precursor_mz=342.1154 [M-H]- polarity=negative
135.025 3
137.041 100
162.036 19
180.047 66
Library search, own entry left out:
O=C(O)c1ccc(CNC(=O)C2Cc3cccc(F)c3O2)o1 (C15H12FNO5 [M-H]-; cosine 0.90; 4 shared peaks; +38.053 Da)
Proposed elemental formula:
C19H18FNO4
Please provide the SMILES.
CC(CNC(=O)C1Cc2cc(F)ccc2O1)(C(=O)O)c1ccccc1
Instrument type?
Bruker timsTOF Pro 2
Energy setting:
40 eV
Collision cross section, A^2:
181.7
